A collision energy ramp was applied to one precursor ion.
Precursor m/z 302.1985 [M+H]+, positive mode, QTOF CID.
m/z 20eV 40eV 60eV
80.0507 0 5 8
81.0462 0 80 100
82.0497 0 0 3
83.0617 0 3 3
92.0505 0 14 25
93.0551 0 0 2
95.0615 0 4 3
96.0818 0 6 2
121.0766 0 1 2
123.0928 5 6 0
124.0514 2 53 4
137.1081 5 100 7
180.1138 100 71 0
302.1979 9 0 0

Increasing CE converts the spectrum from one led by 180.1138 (C9H14N3O+) to one led by 81.0462 (C4H5N2+).
FRAGMENTS: 180.1138 C9H14N3O+, 137.1081 C8H13N2+, 124.0514 C5H6N3O+, 92.0505 C6H6N+, 81.0462 C4H5N2+
FORMULA: C16H23N5O
SMILES: O=C(NCc1nccn1CC(C)C)N(C)Cc1ccncc1
